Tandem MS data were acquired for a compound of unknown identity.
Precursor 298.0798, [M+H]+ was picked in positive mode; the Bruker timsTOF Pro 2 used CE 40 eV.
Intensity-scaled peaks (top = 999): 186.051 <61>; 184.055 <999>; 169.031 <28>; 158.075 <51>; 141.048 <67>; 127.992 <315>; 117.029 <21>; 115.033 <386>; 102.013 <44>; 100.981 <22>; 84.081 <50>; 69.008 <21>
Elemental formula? C11H15N5OS2. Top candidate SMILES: CCc1nnsc1C(=O)Nc1nnc(C(C)(C)C)s1.
